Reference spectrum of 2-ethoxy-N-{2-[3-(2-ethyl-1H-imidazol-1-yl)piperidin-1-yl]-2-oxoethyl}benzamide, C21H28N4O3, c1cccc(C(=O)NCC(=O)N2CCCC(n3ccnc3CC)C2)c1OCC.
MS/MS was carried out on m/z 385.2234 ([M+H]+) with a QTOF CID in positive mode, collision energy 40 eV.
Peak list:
            mz  Intensity [%]
        84.081             59
        97.076              6
       121.029              7
       121.065             20
       131.050              4
       149.060            100
       178.087              3
       206.082              8
